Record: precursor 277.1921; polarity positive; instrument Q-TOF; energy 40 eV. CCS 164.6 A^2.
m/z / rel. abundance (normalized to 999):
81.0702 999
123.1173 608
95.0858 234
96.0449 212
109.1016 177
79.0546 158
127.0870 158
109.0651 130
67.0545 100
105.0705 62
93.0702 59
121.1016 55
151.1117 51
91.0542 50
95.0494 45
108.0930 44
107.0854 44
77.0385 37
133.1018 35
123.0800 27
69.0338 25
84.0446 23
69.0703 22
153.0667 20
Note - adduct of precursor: [M+H]+. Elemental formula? C16H24N2O2. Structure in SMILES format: CC(C)=CC1C(C(=O)N(C)Cc2cc(C)on2)C1(C)C.
